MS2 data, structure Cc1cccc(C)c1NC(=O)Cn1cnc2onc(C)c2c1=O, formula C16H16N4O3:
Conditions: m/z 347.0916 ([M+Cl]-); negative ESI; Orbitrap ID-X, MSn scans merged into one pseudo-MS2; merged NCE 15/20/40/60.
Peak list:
65.998 62
82.017 12
107.013 45
121.004 20 C5HN2O2-
123.020 17
149.023 70
150.031 100 C6H4N3O2-
311.115 88 C16H15N4O3-
